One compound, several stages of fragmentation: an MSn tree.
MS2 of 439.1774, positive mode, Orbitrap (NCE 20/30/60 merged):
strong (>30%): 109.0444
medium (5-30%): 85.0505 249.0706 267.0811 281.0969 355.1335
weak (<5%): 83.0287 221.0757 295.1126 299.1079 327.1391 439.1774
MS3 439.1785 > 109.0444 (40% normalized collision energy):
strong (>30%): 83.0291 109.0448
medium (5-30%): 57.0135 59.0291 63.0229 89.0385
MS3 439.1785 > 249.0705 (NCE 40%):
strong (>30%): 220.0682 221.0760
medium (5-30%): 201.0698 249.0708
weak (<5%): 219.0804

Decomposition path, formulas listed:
C23H24FN4O4+ -(C16H18N4O4)-> C7H6F+
{"adduct": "[M+H]+", "formula": "C23H23FN4O4", "smiles": "CCOc1cc(C2C(C(=O)OC)=C(C)Nc3ncnn32)ccc1OCc1ccccc1F"}
